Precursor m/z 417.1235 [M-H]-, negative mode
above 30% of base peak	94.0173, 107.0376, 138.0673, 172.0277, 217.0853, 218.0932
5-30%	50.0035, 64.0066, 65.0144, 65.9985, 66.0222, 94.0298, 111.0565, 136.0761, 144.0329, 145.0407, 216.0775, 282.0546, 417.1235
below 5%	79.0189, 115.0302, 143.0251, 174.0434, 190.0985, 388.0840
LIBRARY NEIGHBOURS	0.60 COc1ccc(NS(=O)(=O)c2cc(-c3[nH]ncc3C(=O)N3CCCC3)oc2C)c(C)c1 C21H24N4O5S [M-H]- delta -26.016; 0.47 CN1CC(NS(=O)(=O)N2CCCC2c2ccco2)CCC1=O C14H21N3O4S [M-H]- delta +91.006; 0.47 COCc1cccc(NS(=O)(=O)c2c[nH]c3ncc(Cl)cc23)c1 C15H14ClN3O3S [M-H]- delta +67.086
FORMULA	C19H22N4O5S
PRECURSOR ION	C19H21N4O5S-
GROUPS	amide, aniline nitrogen, sulfonamide, benzene ring, furan, pyrazole
SMILES	CCOc1ccc(NS(=O)(=O)c2cc(-c3[nH]ncc3C(=O)N(C)C)oc2C)cc1
NAME	5-{4-[(4-ETHOXYPHENYL)SULFAMOYL]-5-METHYLFURAN-2-YL}-N,N-DIMETHYL-1H-PYRAZOLE-4-CARBOXAMIDE
INSTRUMENT	Orbitrap ID-X, MSn scans merged into one pseudo-MS2
COLLISION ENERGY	merged NCE 20/40/45/60
